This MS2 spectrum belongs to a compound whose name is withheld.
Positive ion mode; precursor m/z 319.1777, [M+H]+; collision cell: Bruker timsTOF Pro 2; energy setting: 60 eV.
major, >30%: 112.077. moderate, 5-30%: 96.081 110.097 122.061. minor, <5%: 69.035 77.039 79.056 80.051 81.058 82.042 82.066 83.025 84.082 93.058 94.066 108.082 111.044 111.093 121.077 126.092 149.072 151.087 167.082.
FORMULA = C16H22N4O3
SMILES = Cc1noc(CC2(O)CCCN(Cc3ncc(C4CC4)o3)C2)n1
